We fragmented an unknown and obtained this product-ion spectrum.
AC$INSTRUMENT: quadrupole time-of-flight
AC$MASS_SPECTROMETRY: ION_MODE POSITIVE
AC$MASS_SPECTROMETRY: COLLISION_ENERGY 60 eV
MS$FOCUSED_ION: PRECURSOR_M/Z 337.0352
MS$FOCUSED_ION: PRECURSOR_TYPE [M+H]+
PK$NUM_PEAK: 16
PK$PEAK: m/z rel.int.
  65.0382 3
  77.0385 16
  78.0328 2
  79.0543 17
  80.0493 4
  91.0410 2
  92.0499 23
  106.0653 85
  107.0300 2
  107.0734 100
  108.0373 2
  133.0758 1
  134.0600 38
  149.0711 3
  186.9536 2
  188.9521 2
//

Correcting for [M+H]+, the parent compound comes out at 337.0352 - 1.0073 = 336.0279 Da.
Elemental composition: C15H14BrFN2O, +1.7 ppm, RDBE 9.
Annotated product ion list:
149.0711 C8H9N2O+, loss of C7H6BrF
134.0600 C8H8NO+, loss of C7H7BrFN
107.0734 C7H9N+, loss of C8H6BrFNO
106.0653 C7H8N+, loss of C8H7BrFNO
92.0499 C6H6N+, loss of C9H9BrFNO
80.0493 C5H6N+, loss of C10H9BrFNO
77.0385 C6H5+, loss of C9H10BrFN2O; phenyl
Fragment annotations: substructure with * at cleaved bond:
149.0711 *NC(=O)Cc1ccc(C)nc1
134.0600 *C(=O)Cc1ccc(C)nc1
107.0734 *Cc1ccc(C)nc1
106.0653 *Cc1ccc(C)nc1
ID: Cc1ccc(CC(=O)NCc2cc(F)ccc2Br)cn1  FORMULA: C15H14BrFN2O
